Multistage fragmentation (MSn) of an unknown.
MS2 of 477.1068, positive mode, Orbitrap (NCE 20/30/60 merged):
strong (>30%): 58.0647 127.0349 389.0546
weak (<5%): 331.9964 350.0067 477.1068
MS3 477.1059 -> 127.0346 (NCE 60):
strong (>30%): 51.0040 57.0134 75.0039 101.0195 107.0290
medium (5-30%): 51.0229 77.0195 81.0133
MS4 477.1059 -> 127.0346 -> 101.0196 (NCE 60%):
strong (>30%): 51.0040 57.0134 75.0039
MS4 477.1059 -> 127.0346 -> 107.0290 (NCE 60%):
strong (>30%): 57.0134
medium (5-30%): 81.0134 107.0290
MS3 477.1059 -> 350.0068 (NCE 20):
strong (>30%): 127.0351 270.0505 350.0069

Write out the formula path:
C18H23F2N4O5S2+ -(C4H14FNO2)-> C14H9FN3O3S2+
Q: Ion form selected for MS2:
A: [M+H]+
Q: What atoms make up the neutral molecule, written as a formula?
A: C18H22F2N4O5S2
Q: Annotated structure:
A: CC(Oc1cc(NS(=O)(=O)N2CCC2)nc(SCc2cccc(F)c2F)n1)C(O)CO
